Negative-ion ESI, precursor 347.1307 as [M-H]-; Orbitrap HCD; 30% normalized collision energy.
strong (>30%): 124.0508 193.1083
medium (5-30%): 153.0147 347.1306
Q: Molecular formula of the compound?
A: C17H18F2N4O2
Q: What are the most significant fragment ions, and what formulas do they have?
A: 193.1083 C9H13N4O-, 124.0508 C5H6N3O-
Q: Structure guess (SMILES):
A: CC(=O)Nc1cnn(C2CCN(C(=O)Cc3ccc(F)cc3F)C2)c1
Q: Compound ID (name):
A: N-(1-{1-[2-(2,4-difluorophenyl)acetyl]pyrrolidin-3-yl}-1H-pyrazol-4-yl)acetamide
